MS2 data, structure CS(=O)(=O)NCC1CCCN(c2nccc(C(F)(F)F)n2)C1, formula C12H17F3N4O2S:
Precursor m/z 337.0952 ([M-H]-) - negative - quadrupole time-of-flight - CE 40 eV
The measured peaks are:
63.9629 15%, 78.9865 29%, 91.9813 14%, 93.9973 35%, 162.0282 53%, 189.0708 10%, 230.0924 100%, 337.0962 35%
CCS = 180.3
